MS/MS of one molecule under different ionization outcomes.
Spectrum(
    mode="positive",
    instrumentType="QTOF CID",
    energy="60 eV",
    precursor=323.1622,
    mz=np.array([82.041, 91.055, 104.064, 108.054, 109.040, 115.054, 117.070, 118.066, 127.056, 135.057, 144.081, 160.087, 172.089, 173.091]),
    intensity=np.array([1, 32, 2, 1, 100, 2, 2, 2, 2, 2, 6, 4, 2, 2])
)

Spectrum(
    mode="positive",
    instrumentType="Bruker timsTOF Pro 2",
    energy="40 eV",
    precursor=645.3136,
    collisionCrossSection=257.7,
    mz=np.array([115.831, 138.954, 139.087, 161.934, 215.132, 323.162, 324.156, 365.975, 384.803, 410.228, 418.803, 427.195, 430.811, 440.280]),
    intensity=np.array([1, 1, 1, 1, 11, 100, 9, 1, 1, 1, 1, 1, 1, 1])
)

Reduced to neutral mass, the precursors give 322.1549 from 323.1622 as [M+H]+, 322.1532 from 645.3136 as [2M+H]+.
Q: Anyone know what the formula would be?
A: C17H18N6O
Q: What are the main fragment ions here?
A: from the [M+H]+ precursor, 160.087 C9H10N3+; 109.040 C5H5N2O+; 91.055 C7H7+
Q: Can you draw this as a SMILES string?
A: Cc1cc(C(=O)N2CCn3c(Cc4ccccc4)nnc3C2)[nH]n1
